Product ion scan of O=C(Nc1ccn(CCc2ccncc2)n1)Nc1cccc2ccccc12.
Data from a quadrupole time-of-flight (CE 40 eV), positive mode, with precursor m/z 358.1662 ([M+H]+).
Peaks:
5-30%	144.082 [C10H10N+] / 110.035 [C4H4N3O+]
above 30% of base peak	106.066 [C7H8N+]
CCS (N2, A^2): 180.2
